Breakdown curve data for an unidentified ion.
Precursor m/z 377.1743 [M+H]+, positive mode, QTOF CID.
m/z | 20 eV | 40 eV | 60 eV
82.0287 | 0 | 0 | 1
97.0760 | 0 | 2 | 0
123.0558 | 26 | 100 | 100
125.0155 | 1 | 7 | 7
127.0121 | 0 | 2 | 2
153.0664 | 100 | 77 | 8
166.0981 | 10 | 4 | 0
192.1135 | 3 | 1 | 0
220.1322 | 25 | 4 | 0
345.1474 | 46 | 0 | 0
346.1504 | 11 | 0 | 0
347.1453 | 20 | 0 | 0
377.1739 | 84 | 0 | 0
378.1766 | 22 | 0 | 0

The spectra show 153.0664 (C7H9N2O2+) as the strongest signal at low energy, with 123.0558 (C6H7N2O+) taking its place at high energy.
{"formula": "C19H25ClN4O2", "smiles": "COCc1nn(C)cc1C(=O)N1CCCN(Cc2ccc(Cl)cc2)CC1"}
